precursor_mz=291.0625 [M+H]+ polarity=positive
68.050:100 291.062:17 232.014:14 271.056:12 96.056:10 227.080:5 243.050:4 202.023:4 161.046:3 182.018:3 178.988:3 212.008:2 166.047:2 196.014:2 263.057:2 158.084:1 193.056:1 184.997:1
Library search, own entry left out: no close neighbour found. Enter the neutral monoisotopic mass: 290.0546. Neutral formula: C11H10ClF3N4. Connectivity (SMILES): Cn1cc(CNc2ccc(Cl)c(C(F)(F)F)c2)nn1. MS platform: Bruker timsTOF Pro 2. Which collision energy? 20/40/60 eV combined. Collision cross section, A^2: 162.9.
